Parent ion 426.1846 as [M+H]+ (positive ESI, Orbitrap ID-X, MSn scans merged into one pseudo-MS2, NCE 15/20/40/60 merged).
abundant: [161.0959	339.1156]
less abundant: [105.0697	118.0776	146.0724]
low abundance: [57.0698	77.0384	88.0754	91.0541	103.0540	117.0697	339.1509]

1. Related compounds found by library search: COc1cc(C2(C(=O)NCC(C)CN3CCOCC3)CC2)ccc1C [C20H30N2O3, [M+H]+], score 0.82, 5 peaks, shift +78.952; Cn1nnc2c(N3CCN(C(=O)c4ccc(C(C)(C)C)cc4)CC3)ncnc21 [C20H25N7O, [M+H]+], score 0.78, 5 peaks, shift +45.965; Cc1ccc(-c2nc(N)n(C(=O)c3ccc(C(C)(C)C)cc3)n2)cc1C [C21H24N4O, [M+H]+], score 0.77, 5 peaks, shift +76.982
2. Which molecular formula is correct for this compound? C23H27N3O3S
3. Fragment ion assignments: 339.1156 C19H19N2O2S+, 161.0959 C11H13O+, 118.0776 C9H10+
4. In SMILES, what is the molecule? CC(C)(C)c1ccc(C(=O)NC(=S)Nc2ccccc2C(=O)N2CCOCC2)cc1
